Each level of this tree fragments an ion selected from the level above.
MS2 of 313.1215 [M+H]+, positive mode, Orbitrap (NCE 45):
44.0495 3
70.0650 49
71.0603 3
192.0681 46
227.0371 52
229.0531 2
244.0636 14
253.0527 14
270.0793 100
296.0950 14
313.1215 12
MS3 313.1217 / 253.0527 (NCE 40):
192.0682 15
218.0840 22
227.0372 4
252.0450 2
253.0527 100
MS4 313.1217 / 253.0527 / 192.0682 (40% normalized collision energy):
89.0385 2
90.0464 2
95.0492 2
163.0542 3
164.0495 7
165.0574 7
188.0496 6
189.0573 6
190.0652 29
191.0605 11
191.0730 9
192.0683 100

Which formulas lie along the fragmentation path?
C17H18ClN4+, minus C2H8N2 gives C15H10ClN2+, minus C2H2Cl gives C13H8N2+
formula: C17H17ClN4
smiles: Clc1ccc2c(c1)N=C(N1CCNCC1)c1ccccc1N2
name: N-Desmethylclozapine
